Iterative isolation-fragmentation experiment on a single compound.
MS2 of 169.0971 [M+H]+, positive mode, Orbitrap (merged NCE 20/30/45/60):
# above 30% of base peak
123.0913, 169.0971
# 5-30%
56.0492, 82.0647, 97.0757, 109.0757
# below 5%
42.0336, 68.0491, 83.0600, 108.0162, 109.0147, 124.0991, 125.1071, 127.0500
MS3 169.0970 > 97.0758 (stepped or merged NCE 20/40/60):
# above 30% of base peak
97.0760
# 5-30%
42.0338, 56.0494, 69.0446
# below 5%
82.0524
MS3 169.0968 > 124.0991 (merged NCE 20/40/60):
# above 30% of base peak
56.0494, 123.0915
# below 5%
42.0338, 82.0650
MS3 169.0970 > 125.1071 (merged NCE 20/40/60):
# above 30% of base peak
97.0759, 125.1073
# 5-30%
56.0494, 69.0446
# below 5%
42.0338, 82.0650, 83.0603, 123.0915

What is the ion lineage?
C8H13N2O2+ -(C3H4O2)-> C5H9N2+
C8H13N2O2+ -(CHO2)-> C7H12N2+
C8H13N2O2+ -(CO2)-> C7H13N2+
{"formula": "C8H12N2O2", "smiles": "OC(=O)Cc1c(C)nn(C)c1C"}
